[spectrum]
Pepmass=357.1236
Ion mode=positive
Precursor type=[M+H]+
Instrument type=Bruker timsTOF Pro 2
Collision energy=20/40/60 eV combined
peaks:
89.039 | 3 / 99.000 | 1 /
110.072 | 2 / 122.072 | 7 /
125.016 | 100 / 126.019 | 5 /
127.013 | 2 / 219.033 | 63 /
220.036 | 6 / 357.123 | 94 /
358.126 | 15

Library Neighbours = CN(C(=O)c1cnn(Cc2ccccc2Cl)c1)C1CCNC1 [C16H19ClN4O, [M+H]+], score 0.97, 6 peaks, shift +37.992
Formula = C17H17ClN6O
Smiles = O=C(NCc1nnc2n1CCC2)c1cnn(Cc2ccccc2Cl)c1
